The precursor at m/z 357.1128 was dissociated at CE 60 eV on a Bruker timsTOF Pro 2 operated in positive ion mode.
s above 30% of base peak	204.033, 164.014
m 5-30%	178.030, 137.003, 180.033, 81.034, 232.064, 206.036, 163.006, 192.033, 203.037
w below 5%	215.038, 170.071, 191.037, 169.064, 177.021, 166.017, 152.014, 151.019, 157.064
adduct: [M+H]+
candidate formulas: C12H19ClF2N4O4 (-2.2 ppm), C18H17ClN4O2 (+4.3 ppm), C10H18F2N6O4S (-6.5 ppm), C20H20O4S (-7.6 ppm), C19H18FN2O2P (-9.7 ppm); 108 CHNOPSFCl formulas within 10 ppm
formula: C18H17ClN4O2
smiles: O=C(NCc1ccco1)C1CCCN1c1ncnc2cc(Cl)ccc12
